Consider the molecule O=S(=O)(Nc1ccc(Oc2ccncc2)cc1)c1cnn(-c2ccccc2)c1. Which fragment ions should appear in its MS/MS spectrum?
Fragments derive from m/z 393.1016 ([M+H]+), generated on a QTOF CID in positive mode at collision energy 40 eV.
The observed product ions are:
peak 79.042 48 C5H5N+, peak 108.045 2 C6H6NO+, peak 186.079 100 C11H10N2O+, peak 393.103 4 C20H17N4O3S+
